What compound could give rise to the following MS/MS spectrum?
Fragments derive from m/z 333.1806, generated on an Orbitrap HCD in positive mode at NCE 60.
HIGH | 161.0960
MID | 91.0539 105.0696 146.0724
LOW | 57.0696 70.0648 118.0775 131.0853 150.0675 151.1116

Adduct [M+H]+ -> M = 333.1806 - 1.0073 = 332.1733 Da
Q: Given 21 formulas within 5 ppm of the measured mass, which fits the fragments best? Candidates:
C18H24N2O4 -0.9 ppm, 100%
C12H25N6O3P +2.3 ppm, 100%
C11H24N8O2S -2.9 ppm, 100%
C11H21FN8O3 +3.8 ppm, 100%
Result: C18H24N2O4 (-0.9 ppm, RDBE 8). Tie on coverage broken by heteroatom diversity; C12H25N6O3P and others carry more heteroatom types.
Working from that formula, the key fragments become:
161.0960 C11H13O+, loss of C7H12N2O3
146.0724 C10H10O+, loss of C8H15N2O3
118.0775 C9H10+, loss of C9H15N2O4
70.0648 C4H8N+, loss of C14H17NO4
Pieces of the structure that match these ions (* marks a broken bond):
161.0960 *C(=O)c1ccc(C(C)(C)C)cc1
70.0648 *NC(*)C1CC1
Final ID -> C1(C(NC(=O)CNC(=O)c2ccc(C(C)(C)C)cc2)C(=O)O)CC1 | C18H24N2O4
